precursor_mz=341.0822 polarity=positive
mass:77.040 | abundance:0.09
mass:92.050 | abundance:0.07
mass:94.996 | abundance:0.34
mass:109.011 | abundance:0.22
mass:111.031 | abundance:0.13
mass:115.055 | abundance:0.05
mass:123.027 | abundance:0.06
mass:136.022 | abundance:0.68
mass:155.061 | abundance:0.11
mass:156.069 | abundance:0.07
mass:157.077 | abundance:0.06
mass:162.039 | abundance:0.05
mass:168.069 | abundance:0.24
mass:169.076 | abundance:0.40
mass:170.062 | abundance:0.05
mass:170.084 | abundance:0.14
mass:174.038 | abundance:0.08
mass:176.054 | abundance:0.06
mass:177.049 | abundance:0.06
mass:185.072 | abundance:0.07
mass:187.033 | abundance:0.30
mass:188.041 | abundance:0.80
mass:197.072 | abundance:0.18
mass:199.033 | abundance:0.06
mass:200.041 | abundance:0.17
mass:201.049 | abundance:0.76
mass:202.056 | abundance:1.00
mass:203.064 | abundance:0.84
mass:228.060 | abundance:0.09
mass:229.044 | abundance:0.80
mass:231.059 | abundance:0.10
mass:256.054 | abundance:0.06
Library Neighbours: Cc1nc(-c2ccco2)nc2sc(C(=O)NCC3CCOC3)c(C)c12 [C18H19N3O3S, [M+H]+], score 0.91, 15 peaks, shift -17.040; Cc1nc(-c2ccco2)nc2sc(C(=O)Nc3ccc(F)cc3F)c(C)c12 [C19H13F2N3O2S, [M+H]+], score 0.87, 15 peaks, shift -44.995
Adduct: [M+H]+
Formula: C15H12N6O2S
Fragments: 229.044 C12H9N2OS+, 203.064 C11H11N2S+, 202.056 C11H10N2S+, 201.049 C11H9N2S+, 188.041 C10H8N2S+
Smiles: Cc1nc(-c2ccco2)nc2sc(C(=O)Nc3nnc[nH]3)c(C)c12
Instrument: Bruker timsTOF Pro 2
Collision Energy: 60 eV
Ccs: 177.9
